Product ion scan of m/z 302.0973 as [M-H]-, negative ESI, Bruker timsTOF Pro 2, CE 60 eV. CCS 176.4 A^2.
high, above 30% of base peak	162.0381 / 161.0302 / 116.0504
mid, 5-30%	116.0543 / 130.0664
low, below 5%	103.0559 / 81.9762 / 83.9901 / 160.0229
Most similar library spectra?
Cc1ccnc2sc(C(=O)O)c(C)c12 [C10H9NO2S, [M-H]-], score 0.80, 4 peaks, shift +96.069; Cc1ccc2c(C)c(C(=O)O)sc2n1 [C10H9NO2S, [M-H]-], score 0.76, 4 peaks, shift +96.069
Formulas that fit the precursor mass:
C23H13N (-0.7 ppm), C15H17N3O2S (+1.4 ppm), C16H18NO3P (+7.1 ppm), C11H23ClFNO3S (-8.4 ppm), C12H21N3O2S2 (-9.7 ppm); 45 CHNOPSFCl formulas within 10 ppm
What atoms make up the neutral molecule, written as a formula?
C15H17N3O2S
Identify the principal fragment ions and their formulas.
162.0381 C9H8NS-; 161.0302 C9H7NS-
What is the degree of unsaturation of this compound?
9
Substructures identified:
amide; lactam; pyridine; thiophene
Structure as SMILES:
Cc1ccnc2sc(C(=O)NCC3CCC(=O)N3)c(C)c12
